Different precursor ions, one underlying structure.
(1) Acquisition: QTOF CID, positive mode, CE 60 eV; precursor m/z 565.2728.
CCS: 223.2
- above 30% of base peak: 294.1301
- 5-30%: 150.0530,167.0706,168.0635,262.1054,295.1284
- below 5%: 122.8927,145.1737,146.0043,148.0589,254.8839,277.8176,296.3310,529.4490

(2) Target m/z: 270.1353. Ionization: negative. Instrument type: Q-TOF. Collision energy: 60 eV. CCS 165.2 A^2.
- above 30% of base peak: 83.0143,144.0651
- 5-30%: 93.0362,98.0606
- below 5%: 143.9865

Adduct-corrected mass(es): 271.1418 from 565.2728 as [2M+Na]+, 271.1426 from 270.1353 as [M-H]-.
FORMULA: C13H21NO5
FRAGMENTS: from the [2M+Na]+ precursor, 294.1301 C13H21NNaO5+; 262.1054 C12H17NNaO4+; 168.0635 C6H11NNaO3+; 167.0706 C9H11O3+; 150.0530 C6H9NNaO2+
SMILES: COC1(CC(=O)N2CCOCC2CC(=O)O)CCC1
